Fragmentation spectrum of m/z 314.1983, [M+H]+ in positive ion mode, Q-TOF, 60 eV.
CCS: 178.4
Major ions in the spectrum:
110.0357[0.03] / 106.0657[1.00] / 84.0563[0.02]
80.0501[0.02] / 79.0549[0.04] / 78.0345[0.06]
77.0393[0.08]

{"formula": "C17H23N5O", "smiles": "O=C(NCC1CCCC1)Nc1ccn(CCc2ccncc2)n1"}
